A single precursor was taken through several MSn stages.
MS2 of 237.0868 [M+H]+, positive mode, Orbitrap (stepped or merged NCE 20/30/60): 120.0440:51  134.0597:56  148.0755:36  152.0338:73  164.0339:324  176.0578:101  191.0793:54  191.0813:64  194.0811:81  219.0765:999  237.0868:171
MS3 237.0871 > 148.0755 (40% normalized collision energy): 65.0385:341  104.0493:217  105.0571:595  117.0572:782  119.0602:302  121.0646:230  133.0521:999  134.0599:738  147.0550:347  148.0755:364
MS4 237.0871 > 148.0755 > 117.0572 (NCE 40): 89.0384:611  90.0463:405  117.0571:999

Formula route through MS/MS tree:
C11H13N2O4+ -(C2H3NO3)-> C9H10NO+ -(CH3O)-> C8H7N+
- Neutral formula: C11H12N2O4
- Report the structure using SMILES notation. COc1ccc(C(=O)O)cc1N1CCNC1=O
- Which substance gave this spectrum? 4-methoxy-3-(2-oxoimidazolidin-1-yl)benzoic acid
